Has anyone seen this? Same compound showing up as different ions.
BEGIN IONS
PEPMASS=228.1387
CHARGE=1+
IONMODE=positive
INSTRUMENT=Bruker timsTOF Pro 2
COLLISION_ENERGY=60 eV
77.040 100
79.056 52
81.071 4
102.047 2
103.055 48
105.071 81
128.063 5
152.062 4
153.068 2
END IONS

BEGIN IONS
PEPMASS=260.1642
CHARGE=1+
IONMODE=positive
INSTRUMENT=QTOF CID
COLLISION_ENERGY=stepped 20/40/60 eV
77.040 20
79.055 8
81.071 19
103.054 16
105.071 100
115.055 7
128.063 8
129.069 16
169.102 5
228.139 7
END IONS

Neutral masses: 259.1576 from 228.1387 as [M+H-CH3OH]+; 259.1569 from 260.1642 as [M+H]+.
- Give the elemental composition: C16H21NO2
- What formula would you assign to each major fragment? from the [M+H-CH3OH]+ precursor, 105.071 C8H9+; 103.055 C8H7+; 81.071 C6H9+; 79.056 C6H7+; 77.040 C6H5+
- Give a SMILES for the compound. COCc1cccc(CNC(=O)CC2C=CCC2)c1
